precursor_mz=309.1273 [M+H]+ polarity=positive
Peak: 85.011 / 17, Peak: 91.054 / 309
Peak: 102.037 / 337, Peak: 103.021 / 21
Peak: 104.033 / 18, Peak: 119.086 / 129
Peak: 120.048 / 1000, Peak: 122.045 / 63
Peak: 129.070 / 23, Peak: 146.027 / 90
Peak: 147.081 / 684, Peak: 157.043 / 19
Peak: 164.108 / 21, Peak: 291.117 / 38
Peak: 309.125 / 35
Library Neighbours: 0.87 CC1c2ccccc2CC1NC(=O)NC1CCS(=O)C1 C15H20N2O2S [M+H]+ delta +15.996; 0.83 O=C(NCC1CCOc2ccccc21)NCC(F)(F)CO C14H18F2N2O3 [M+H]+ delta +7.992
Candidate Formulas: C15H20N2O3S (+1.8 ppm), C14H22ClFO4 (+3.1 ppm), C12H18F6O2 (-3.5 ppm), C10H18F2N6OS (-9.9 ppm); 42 CHNOPSFCl formulas within 10 ppm
Formula: C15H20N2O3S
Fragments: 147.081 C10H11O+, 120.048 C4H10NOS+, 102.037 C4H8NS+
Groups: urea; benzene ring
Smiles: C=CCOc1ccccc1CNC(=O)NC1CCS(=O)C1
Instrument: Bruker timsTOF Pro 2
Collision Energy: 20 eV
Ccs: 169.0
